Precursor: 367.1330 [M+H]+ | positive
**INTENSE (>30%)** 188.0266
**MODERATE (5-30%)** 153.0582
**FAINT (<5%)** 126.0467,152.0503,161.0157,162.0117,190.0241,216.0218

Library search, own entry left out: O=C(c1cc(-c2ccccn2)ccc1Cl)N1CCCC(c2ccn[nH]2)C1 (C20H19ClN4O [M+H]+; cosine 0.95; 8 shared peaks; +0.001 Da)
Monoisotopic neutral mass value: 366.1247
Elemental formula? C20H19ClN4O
Putative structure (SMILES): O=C(c1cc(-c2ccccn2)ccc1Cl)N1CCC(c2ccn[nH]2)CC1
Compound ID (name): 2-{4-chloro-3-[4-(1H-pyrazol-5-yl)piperidine-1-carbonyl]phenyl}pyridine
Which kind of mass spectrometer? Bruker timsTOF Pro 2
Which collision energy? 60 eV
CCS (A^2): 177.6
